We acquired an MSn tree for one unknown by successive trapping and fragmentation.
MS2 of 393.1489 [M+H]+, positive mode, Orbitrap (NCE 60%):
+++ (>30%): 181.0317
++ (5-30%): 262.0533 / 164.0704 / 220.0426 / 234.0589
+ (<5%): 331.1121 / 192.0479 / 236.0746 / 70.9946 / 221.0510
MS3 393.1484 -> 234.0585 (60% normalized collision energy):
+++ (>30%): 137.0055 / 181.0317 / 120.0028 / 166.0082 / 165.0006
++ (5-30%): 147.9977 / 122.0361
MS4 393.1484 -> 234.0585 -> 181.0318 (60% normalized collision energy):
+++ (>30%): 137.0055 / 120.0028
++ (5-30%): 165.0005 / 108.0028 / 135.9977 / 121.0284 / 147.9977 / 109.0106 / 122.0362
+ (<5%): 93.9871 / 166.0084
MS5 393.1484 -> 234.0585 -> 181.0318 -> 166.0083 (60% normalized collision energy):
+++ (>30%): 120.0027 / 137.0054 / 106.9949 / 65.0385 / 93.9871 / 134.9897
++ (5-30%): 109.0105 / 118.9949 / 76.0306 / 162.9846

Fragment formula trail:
C19H25N2O5S+ -(C7H13NO3)-> C12H12NO2S+ -(C3H3N)-> C9H9O2S+ -(CH3)-> C8H6O2S+
Question: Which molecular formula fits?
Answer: C19H24N2O5S
Question: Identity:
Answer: EiM08-12818
Question: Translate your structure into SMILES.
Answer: COc1ccc(-c2nc(C)c(C(=O)NC(CC(C)C)C(=O)O)s2)cc1OC
